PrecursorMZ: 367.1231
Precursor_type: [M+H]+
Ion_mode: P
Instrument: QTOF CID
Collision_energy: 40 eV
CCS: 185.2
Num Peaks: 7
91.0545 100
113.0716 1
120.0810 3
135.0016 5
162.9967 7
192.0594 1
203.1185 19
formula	C19H18N4O2S
smiles	CN(C(=O)c1nc2cccnc2s1)C1CCN(Cc2ccccc2)C1=O
name	N-(1-benzyl-2-oxopyrrolidin-3-yl)-N-methyl-[1,3]thiazolo[5,4-b]pyridine-2-carboxamide
